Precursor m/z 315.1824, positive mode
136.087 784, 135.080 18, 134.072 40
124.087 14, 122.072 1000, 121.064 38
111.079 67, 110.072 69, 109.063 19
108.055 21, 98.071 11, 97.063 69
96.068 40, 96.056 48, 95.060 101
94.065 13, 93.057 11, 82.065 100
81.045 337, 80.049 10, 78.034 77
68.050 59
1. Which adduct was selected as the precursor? [M+H]+
2. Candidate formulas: C14H23FN4O3 (-0.9 ppm), C9H24ClFN8O (+1.8 ppm), C17H22N4O2 (+2.7 ppm), C9H27ClN8S (-5.3 ppm), C14H26N4O2S (-8.0 ppm); 27 CHNOPSFCl formulas within 10 ppm
3. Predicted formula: C17H22N4O2
4. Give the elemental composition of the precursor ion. C17H23N4O2+
5. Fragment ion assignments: 136.087 C7H10N3+, 122.072 C6H8N3+, 81.045 C4H5N2+
6. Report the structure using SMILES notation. c1cc(NC(=O)C(C)C)ccc1OCc1nnc(C2CC2)n1C
7. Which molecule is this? N-{4-[(5-cyclopropyl-4-methyl-4H-1,2,4-triazol-3-yl)methoxy]phenyl}-2-methylpropanamide
8. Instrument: Bruker timsTOF Pro 2
9. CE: 60 eV
10. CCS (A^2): 173.6
